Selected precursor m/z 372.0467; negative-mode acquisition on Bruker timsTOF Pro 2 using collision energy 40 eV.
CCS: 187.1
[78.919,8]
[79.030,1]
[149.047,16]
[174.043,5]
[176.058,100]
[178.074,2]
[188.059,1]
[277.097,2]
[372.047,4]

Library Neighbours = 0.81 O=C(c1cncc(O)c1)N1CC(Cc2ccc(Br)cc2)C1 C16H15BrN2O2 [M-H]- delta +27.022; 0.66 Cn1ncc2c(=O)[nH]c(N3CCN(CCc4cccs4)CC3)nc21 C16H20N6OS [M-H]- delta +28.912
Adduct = [M-H]-
Neutral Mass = 373.0538
Formula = C16H16BrN5O
Precursor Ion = C16H15BrN5O-
Rdbe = 11
Smiles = Cn1ncc2c(=O)[nH]c(N3CC(Cc4ccccc4Br)C3)nc21
